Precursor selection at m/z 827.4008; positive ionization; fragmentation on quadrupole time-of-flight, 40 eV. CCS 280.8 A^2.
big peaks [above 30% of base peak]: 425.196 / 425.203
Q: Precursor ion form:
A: [2M+Na]+
Q: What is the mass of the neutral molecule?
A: 402.2056
Q: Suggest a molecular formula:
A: C24H26N4O2
